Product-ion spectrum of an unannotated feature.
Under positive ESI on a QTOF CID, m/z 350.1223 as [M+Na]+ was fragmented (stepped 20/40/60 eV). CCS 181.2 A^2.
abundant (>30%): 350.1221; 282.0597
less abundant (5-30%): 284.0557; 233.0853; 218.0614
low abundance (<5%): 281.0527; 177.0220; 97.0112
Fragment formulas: 282.0597 C11H17NNaO2S2+, 233.0853 C11H16NNaOS+, 218.0614 C10H13NNaOS+
Proposed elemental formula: C16H25NO2S2
What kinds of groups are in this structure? amide; thiophene
Best-matching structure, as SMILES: C(C)(C)(C)C(NC(=O)CS(=O)C1CCCC1)c1cccs1
